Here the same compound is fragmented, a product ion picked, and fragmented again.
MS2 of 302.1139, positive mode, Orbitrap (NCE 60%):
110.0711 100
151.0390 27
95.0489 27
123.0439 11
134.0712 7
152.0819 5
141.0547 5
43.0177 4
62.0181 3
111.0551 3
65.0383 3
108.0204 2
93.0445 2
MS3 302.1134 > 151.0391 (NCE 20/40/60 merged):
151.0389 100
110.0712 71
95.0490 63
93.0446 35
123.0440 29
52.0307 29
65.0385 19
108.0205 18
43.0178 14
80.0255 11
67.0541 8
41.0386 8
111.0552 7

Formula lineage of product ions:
C15H16N3O4+ -(C7H9N3O)-> C8H7O3+
1. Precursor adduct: [M+H]+
2. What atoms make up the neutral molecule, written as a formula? C15H15N3O4
3. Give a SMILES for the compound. COc1ccc(Oc2ncccc2NC(C)=O)c(C(N)=O)c1
